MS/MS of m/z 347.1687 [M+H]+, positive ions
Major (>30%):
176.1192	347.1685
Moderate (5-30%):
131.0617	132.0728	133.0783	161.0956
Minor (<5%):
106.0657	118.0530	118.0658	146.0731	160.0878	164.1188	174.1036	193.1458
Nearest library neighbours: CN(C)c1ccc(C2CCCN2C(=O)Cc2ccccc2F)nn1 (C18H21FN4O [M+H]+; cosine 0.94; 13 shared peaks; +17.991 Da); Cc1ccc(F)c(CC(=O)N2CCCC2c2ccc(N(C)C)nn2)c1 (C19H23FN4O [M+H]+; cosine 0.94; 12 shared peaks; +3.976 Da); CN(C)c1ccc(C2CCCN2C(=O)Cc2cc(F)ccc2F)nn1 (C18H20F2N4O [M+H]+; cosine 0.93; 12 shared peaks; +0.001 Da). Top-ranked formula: C18H20F2N4O. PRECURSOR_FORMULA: C18H21F2N4O+. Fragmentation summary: 118.0530 C7H6N2+. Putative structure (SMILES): N(C)(C)c1ccc(C2CCCN2C(=O)Cc2c(F)cccc2F)nn1. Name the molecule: 2-(2,6-difluorophenyl)-1-{2-[6-(dimethylamino)pyridazin-3-yl]pyrrolidin-1-yl}ethan-1-one. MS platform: Bruker timsTOF Pro 2. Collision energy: 20/40/60 eV combined. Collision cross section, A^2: 179.4.
